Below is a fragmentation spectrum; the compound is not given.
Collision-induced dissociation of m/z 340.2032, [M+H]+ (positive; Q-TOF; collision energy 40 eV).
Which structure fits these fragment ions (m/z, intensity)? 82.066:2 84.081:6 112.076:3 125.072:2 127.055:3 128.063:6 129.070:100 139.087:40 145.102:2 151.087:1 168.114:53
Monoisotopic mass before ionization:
339.1947
Calculated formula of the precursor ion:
C20H26N3O2+
What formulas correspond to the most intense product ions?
168.114 C8H14N3O+; 139.087 C7H11N2O+; 129.070 C10H9+
What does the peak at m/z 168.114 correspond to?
C8H14N3O+
What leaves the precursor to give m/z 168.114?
C12H12O
What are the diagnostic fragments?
84.081 = tetrahydropyridinium (piperidine type)
Based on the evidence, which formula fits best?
C20H25N3O2
What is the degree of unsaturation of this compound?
10
Structural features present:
amide, benzene ring, piperidine
Canonical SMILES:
Cc1noc(C2CCCN(C(=O)CC3CCc4ccccc4C3)C2)n1
